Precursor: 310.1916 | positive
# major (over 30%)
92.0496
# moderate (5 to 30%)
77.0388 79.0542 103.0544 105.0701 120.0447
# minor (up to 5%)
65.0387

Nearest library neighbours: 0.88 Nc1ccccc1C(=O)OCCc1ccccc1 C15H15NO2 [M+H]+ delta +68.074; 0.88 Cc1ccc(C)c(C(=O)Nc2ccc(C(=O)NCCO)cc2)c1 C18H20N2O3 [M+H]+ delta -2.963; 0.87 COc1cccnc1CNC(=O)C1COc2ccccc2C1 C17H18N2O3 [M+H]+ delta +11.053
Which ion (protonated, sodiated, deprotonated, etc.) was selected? [M+H]+
Monoisotopic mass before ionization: 309.1841
Possible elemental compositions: C19H23N3O (+0.7 ppm), C11H27N5O3S (+2.8 ppm), C14H23F4N3 (+4.9 ppm), C11H24FN5O4 (+10.0 ppm); 16 CHNOPSFCl formulas within 10 ppm
What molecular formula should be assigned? C19H23N3O
Major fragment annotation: 120.0447 C7H6NO+, 105.0701 C8H9+, 103.0544 C8H7+, 92.0496 C6H6N+, 77.0388 C6H5+
Suggested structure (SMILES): Cc1cncc(C(=O)N2CCN(CCc3ccccc3)CC2)c1
Instrument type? Bruker timsTOF Pro 2
CE: 60 eV
Collision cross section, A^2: 181.0
